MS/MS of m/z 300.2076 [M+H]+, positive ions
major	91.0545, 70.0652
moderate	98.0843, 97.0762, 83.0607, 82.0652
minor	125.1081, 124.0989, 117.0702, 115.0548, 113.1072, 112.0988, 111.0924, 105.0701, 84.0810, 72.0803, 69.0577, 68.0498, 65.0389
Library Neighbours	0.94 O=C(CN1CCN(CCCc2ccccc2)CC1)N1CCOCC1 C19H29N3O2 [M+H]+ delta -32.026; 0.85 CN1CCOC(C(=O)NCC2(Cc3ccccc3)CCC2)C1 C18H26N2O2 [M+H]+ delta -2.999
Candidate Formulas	C18H25N3O (+1.9 ppm), C15H26FN3O2 (-1.9 ppm), C8H23F2N9O (+3.2 ppm), C12H27F2N3O3 (-5.8 ppm), C13H25F4N3 (+6.2 ppm); 11 CHNOPSFCl formulas within 10 ppm
Formula	C18H25N3O
Fragments	98.0843 C5H10N2+, 97.0762 C5H9N2+, 91.0545 C7H7+, 83.0607 C4H7N2+, 70.0652 C4H8N+
Groups	tertiary amine; benzene ring; piperazine
Smiles	Cc1cc(CN2CCN(CCCc3ccccc3)CC2)no1
Instrument	Bruker timsTOF Pro 2
Collision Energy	60 eV
Ccs	168.7
